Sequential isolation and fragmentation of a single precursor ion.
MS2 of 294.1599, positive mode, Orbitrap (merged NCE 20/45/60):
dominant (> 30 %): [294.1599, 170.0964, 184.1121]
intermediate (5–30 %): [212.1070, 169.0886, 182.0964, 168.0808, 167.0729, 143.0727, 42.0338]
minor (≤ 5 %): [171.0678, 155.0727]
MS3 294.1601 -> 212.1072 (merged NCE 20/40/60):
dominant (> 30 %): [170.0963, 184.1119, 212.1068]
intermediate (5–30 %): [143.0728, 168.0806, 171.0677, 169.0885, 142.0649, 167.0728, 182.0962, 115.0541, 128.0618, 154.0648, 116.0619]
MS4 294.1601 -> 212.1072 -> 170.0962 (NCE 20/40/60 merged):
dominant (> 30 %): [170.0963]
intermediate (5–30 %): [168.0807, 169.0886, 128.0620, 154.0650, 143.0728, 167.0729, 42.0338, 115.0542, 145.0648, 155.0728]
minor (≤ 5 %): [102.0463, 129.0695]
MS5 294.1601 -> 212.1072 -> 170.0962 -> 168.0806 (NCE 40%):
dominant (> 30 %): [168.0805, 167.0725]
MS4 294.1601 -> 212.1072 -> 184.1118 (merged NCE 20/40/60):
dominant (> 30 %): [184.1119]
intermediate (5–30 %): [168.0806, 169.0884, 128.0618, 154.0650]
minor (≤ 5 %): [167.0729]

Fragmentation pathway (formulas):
C18H20N3O+ -(C4H6N2)-> C14H14NO+ -(C2H2O)-> C12H12N+ -(H2)-> C12H10N+
C18H20N3O+ -(C4H6N2)-> C14H14NO+ -(CO)-> C13H14N+
Adduct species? [M+H]+
Based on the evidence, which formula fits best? C18H19N3O
Suggested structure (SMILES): Cc1nccn1CC1CCc2c(c3ccccc3n2C)C1=O
Molecule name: ondansetron
